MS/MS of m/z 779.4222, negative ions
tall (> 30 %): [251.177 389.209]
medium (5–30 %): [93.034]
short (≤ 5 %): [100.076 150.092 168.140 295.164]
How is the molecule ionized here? [2M-H]-
What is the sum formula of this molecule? C21H30N2O5
Main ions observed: 389.209 C21H29N2O5-, 251.177 C14H23N2O2-, 93.034 C6H5O-
Identify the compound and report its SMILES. CC(C)(C)C(=O)N1CCC(C(=O)NC(C)(COc2ccccc2)C(=O)O)CC1
Name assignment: 2-{[1-(2,2-dimethylpropanoyl)piperidin-4-yl]formamido}-2-methyl-3-phenoxypropanoic acid
MS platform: Bruker timsTOF Pro 2
Which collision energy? stepped 20/40/60 eV
CCS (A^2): 287.0
